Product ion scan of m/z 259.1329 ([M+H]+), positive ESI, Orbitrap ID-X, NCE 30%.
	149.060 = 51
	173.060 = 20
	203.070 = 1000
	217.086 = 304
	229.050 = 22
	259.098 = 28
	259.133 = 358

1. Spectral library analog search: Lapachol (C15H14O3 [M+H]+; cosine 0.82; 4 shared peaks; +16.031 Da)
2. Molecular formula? C16H18O3
3. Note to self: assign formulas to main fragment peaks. 217.086 C13H13O3+; 149.060 C9H9O2+
4. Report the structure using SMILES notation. C=CC(C)(C)c1c(OC)oc2cccc(C)c2c1=O
